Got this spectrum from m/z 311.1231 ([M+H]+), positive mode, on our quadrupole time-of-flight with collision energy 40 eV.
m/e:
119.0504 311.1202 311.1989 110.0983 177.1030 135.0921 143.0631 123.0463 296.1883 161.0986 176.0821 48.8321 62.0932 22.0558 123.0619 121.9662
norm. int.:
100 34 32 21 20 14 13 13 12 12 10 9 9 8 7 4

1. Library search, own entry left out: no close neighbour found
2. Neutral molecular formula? C15H19FN2O2S
3. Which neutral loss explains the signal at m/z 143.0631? C9H9FO2
4. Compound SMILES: Cc1cc(S(=O)(=O)N(C)C(C)(C#N)C2CC2)cc(C)c1F
